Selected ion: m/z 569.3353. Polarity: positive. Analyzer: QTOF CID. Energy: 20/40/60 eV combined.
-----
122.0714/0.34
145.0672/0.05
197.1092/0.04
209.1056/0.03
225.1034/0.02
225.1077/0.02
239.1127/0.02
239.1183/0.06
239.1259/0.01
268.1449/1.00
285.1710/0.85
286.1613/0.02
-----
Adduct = [2M+H]+
Neutral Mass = 284.1637
Formula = C16H20N4O
Rdbe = 9
Groups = amide; primary amine; benzene ring; pyrazole
Smiles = NCc1cccc(CCC(=O)N2CCc3[nH]ncc3C2)c1
